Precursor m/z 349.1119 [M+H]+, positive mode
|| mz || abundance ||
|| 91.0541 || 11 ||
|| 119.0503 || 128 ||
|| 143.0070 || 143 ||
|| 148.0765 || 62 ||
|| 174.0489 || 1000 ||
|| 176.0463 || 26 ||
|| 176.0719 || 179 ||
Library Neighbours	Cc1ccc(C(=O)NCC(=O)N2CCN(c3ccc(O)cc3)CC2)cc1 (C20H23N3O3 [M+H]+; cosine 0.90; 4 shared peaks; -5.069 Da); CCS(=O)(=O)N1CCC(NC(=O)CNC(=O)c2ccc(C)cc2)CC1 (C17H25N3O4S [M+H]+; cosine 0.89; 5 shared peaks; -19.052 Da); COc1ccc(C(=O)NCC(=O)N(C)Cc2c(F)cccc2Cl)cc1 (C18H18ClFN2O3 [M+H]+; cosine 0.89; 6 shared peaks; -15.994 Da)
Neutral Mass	348.1041
Formula	C18H18ClFN2O2
Rdbe	10
Groups	amide; benzene ring; aryl fluoride; aryl chloride
Smiles	Cc1cccc(C(=O)NCC(=O)N(C)Cc2c(F)cccc2Cl)c1
Name	N-[(2-chloro-6-fluorophenyl)methyl]-N-methyl-2-[(3-methylphenyl)formamido]acetamide
Instrument	Bruker timsTOF Pro 2
Collision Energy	20 eV
Ccs	253.2
